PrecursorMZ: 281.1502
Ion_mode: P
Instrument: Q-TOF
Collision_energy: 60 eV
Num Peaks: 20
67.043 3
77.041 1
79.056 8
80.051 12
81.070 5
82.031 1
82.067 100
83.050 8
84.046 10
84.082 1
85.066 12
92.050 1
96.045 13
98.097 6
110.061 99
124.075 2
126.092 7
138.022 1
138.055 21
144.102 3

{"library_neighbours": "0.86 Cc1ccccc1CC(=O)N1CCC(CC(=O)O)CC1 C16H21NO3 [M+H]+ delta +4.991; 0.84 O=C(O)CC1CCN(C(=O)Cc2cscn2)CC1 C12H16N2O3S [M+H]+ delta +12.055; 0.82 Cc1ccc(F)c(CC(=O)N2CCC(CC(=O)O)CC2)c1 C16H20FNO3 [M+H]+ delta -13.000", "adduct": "[M+H]+", "candidate_formulas": "C14H20N2O4 (+2.2 ppm), C12H25FN2S2 (-5.0 ppm), C8H21N6O3P (+5.9 ppm), C15H21FN2S (+7.1 ppm), C13H23F2O2P (+9.1 ppm); 19 CHNOPSFCl formulas within 10 ppm", "formula": "C14H20N2O4", "name": "2-{1-[3-(5-methyl-1,2-oxazol-3-yl)propanoyl]piperidin-4-yl}acetic acid", "smiles": "OC(=O)CC1CCN(C(=O)CCc2cc(C)on2)CC1"}
